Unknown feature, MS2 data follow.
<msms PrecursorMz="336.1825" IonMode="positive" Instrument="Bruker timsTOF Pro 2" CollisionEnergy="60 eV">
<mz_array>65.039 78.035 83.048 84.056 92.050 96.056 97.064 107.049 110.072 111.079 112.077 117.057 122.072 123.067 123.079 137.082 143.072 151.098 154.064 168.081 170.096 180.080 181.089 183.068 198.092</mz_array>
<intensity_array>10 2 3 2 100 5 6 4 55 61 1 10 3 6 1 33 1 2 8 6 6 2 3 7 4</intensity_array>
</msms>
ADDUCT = [M+H]+
FORMULA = C19H21N5O
SMILES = Cc1nnc2n1CCN(Cc1ccc(OCc3ccccn3)cc1)C2
NAME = 2-{[4-({3-methyl-5H,6H,7H,8H-[1,2,4]triazolo[4,3-a]pyrazin-7-yl}methyl)phenoxy]methyl}pyridine
